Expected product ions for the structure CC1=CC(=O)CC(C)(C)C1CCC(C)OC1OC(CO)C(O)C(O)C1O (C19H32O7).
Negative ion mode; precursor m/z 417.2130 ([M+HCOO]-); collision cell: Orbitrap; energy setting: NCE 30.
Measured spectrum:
44.998:100 CHO2-, 71.013:3 C3H3O2-, 101.024:5 C4H5O3-, 113.024:2 C5H5O3-, 145.029:4, 161.045:4 C6H9O5-, 371.206:2 C19H31O7-
